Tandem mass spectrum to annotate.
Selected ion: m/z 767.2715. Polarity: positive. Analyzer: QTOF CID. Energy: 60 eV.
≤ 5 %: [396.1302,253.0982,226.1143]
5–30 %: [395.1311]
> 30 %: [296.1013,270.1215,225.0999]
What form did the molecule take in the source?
[2M+Na]+
Give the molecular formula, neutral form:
C16H19F3N4O3
Write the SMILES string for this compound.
Cc1ccc(C(=O)NC2CC2)cc1NCC(=O)NC(=O)NCC(F)(F)F
